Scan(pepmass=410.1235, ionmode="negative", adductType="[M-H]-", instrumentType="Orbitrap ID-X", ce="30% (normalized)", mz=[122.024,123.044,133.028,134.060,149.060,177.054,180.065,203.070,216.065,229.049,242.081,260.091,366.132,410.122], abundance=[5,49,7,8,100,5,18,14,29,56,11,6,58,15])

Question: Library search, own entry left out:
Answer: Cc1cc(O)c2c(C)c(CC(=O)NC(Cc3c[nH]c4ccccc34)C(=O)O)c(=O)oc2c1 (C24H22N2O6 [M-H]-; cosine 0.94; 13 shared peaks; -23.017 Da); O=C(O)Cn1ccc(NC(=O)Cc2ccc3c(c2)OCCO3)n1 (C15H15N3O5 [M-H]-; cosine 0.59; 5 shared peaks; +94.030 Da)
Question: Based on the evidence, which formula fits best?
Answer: C22H21NO7
Question: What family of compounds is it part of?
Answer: Organic acids and derivatives > Carboxylic acids and derivatives > Amino acids, peptides, and analogues
Question: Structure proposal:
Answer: Cc1cc(O)c2c(C)c(CC(=O)NC(Cc3ccc(O)cc3)C(=O)O)c(=O)oc2c1
Question: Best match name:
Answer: EiM07-29502
